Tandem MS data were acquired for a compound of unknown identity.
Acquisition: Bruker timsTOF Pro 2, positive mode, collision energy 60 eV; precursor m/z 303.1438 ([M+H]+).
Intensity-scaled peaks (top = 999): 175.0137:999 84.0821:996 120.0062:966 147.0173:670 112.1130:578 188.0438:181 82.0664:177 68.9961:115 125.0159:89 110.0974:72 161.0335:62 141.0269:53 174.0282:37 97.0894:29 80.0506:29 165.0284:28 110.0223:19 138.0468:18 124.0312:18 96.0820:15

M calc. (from [M+H]+): 303.1438 - 1.0073 = 302.1365 Da
Of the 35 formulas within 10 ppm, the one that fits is C13H17F3N4O (+3.6 ppm, RDBE 6).
With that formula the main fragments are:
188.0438 C7H5F3N3+, loss of C6H13NO
175.0137 C6H2F3N2O+, loss of C7H16N2
174.0282 C6H3F3N3+, loss of C7H15NO
147.0173 C5H2F3N2+, loss of C8H16N2O
112.1130 C7H14N+, loss of C6H4F3N3O
110.0974 C7H12N+, loss of C6H6F3N3O
84.0821 C5H10N+, loss of C8H8F3N3O; tetrahydropyridinium (piperidine type)
82.0664 C5H8N+, loss of C8H10F3N3O
68.9961 CF3+, loss of C12H18N4O
Result: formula C13H17F3N4O, SMILES FC(F)(F)c1ncc(C(=O)NC2CCCN(CC)C2)cn1
